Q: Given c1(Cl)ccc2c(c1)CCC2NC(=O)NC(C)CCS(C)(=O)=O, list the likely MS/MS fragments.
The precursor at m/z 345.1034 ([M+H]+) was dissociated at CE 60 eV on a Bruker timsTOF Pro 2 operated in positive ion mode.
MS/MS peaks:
Ion m/z: 81.001 115.055 116.062 151.031
height: 224 702 999 392
